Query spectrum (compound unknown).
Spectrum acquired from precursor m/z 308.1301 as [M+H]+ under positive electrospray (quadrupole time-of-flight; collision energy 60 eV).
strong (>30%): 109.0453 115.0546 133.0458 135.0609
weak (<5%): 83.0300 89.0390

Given [M+H]+, one obtains M = 308.1301 - 1.0073 = 307.1228 Da.
10 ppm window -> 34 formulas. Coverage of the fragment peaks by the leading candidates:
C17H14FN5 -1.6 ppm, 100%
C16H18FNO4 +2.7 ppm, 100%
C14H15F2N5O -5.3 ppm, 100%
C17H19F2NS +7.2 ppm, 100%
C16H19ClFN3 -7.6 ppm, 100%
Fragment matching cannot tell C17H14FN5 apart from C16H18FNO4; the correct formula is C16H18FNO4 (+2.7 ppm, RDBE 8).
The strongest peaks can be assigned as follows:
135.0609 C9H8F+, loss of C7H11NO4
133.0458 C9H6F+, loss of C7H13NO4
115.0546 C9H7+, loss of C7H12FNO4
109.0453 C7H6F+, loss of C9H13NO4; fluorobenzyl
Parts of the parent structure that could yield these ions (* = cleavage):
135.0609 *C1CCc2cc(F)ccc21
133.0458 *C1CCc2cc(F)ccc21
115.0546 *c1ccc2c(c1)CCC2*
109.0453 *Cc1cc(F)ccc1*
Which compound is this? rac-(2R,6R)-4-(5-fluoro-2,3-dihydro-1H-indene-1-carbonyl)-6-methylmorpholine-2-carboxylic acid, C16H18FNO4, SMILES CC1CN(C(=O)C2CCc3cc(F)ccc32)CC(C(=O)O)O1.
